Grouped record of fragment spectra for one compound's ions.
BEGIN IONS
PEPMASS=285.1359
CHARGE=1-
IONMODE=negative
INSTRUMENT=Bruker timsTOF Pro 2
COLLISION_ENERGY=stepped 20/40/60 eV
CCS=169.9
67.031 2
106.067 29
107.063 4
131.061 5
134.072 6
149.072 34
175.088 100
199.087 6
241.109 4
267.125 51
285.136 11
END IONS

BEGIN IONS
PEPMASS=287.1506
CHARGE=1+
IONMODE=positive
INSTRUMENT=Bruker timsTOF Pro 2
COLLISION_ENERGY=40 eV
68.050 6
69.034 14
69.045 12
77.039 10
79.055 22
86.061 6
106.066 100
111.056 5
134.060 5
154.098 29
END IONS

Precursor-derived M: 286.1432 from 285.1359 as [M-H]-; 286.1433 from 287.1506 as [M+H]+.
Elemental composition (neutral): C15H18N4O2
Write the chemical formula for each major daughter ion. from the [M+H]+ precursor, 154.098 C7H12N3O+; 106.066 C7H8N+; 77.039 C6H5+; 69.045 C3H5N2+; 69.034 C4H5O+
Putative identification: 3-cyclopropyl-N-[(1S,2R,3R)-3-hydroxy-2-(1H-pyrazol-1-yl)cyclobutyl]-1H-pyrrole-2-carboxamide
Which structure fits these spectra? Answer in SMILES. O=C(NC1CC(O)C1n1cccn1)c1[nH]ccc1C1CC1
